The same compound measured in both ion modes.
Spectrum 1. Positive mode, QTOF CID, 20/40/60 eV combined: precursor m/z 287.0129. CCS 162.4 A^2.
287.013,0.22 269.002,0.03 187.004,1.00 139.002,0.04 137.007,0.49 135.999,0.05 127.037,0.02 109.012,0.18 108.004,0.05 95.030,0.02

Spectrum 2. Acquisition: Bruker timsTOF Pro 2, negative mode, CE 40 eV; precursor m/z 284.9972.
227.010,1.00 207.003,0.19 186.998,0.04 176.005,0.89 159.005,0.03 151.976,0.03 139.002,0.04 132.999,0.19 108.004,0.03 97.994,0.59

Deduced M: 286.0056 from 287.0129 as [M+H]+; 286.0045 from 284.9972 as [M-H]-.
Question: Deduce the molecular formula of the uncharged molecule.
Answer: C11H8F2N2OS2
Question: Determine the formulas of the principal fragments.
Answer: from the [M-H]- precursor, 139.002 C7H4FS-; 132.999 C7H3NS-; 97.994 C3H2N2S-
Question: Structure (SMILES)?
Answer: O=C(Nc1nccs1)c1ccc(SC(F)F)cc1
